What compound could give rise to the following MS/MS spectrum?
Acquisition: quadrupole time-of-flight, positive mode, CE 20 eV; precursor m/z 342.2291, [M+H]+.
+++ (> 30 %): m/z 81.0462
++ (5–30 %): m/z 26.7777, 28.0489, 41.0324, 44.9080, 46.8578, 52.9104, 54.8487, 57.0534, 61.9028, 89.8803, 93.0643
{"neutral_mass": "341.2216", "precursor_ion": "C19H28N5O+", "fragments": "81.0462 C4H5N2+", "formula": "C19H27N5O", "rdbe": "9", "groups": "amide; tertiary amine; aniline nitrogen; benzene ring; piperazine; pyrazole", "smiles": "CCn1cc(CNc2cccc(CN3CCN(C(C)=O)CC3)c2)cn1"}
